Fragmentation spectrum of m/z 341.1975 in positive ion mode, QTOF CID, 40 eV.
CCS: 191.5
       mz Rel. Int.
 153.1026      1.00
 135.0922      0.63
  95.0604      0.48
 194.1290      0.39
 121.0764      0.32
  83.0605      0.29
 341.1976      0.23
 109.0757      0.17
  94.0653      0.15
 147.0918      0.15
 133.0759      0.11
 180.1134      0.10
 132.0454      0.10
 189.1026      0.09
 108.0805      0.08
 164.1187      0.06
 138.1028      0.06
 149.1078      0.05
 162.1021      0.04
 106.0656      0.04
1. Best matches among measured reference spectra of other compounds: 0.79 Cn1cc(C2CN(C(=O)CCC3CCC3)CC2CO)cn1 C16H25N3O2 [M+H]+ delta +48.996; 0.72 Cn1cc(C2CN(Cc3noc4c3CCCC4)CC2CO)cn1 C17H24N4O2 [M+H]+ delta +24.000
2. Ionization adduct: [M+H]+
3. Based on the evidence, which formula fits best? C19H24N4O2
4. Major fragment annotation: 194.1290 C10H16N3O+, 153.1026 C8H13N2O+, 135.0922 C8H11N2+, 121.0764 C7H9N2+, 95.0604 C5H7N2+
5. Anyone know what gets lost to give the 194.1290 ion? C9H9NO
6. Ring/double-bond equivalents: 10
7. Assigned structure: Cn1cc(C2CN(CCCOc3ccc(C#N)cc3)CC2CO)cn1
